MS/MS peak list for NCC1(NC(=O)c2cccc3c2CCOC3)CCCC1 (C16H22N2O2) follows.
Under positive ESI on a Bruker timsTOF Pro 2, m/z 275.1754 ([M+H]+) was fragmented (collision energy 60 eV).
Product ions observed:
strong (>30%): 103.0549 [C8H7+] 77.0392 [C6H5+]
medium (5-30%): 105.0705 [C8H9+] 79.0548 [C6H7+] 131.0504 [C9H7O+] 161.0606 [C10H9O2+]
weak (<5%): 102.0470 [C8H6+] 81.0707 [C6H9+] 130.0662 [C9H8N+]
CCS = 170.9
